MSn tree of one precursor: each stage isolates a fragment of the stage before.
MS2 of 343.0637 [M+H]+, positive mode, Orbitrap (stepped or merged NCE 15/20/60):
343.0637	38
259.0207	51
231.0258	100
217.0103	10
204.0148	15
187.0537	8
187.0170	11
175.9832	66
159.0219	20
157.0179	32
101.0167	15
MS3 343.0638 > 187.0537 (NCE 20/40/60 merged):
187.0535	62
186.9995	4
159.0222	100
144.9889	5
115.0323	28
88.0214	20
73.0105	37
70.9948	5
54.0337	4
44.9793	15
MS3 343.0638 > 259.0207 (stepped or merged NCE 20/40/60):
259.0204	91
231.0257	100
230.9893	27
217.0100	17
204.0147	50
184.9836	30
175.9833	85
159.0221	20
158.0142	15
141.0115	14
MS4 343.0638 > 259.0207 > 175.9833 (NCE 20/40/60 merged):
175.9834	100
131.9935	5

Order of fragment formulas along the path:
C11H15N6O3S2+ -(C4H4N4OS)-> C7H11N2O2S+
C11H15N6O3S2+ -(C2H4N4)-> C9H11N2O3S2+
{"formula": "C11H14N6O3S2", "smiles": "CCOC(=O)c1sc(NC(=O)CSc2nnnn2C)nc1C"}
